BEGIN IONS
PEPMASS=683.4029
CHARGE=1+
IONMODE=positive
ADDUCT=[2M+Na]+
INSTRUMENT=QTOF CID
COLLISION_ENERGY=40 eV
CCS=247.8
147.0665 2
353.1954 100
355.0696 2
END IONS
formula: C18H26N4O2
precursor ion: C36H52N8NaO4+
smiles: Cc1cc(C)n(CC2CCCN2C(=O)C2CC(=O)N(C3CC3)C2)n1
name: 1-cyclopropyl-4-{2-[(3,5-dimethyl-1H-pyrazol-1-yl)methyl]pyrrolidine-1-carbonyl}pyrrolidin-2-one
